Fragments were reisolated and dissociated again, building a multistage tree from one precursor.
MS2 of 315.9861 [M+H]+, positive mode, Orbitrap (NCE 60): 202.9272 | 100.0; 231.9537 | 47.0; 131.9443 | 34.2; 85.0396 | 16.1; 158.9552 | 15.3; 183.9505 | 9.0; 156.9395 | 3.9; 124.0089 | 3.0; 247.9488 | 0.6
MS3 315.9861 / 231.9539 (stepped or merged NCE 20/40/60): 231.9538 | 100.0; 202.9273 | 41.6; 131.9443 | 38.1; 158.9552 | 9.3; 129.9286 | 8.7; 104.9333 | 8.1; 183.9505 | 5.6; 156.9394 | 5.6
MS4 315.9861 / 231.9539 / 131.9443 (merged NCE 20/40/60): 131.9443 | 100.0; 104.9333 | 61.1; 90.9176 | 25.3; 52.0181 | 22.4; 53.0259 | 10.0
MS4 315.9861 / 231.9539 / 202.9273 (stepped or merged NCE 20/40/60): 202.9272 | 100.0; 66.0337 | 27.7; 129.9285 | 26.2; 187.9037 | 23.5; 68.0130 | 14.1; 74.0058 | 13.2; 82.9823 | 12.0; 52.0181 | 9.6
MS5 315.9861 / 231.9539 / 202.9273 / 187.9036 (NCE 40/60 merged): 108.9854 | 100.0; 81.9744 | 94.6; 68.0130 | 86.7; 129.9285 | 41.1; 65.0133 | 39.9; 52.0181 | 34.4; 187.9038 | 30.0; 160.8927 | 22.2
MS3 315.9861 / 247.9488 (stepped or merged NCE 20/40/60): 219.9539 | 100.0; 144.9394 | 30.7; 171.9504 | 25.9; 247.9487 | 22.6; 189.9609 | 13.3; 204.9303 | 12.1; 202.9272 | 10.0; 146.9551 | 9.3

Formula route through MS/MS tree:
C9H11BrN5OS+, minus C3H4N2O gives C6H7BrN3S+, minus CH3N gives C5H4BrN2S+, minus CH3 gives C4HBrN2S+
Q: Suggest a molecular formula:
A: C9H10BrN5OS
Q: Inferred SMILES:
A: CSc1ncc(Br)c(NCc2nnc(C)o2)n1
